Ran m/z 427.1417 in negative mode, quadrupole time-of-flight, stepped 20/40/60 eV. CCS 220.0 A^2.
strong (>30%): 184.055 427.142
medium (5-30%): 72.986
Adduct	[M-H]-
Candidate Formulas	C19H23F3N4O2S (-0.9 ppm), C26H27Cl2F (+3.7 ppm), C10H27Cl2FN8O5 (+5.7 ppm), C13H26ClFN8O3S (-7.3 ppm); 211 CHNOPSFCl formulas within 10 ppm
Formula	C19H23F3N4O2S
Fragments	184.055 C7H10N3OS-
Rdbe	9
Smiles	CCCC(NC(=O)Nc1nnc(C2CCOCC2)s1)c1cccc(C(F)(F)F)c1
Name	3-[5-(oxan-4-yl)-1,3,4-thiadiazol-2-yl]-1-{1-[3-(trifluoromethyl)phenyl]butyl}urea
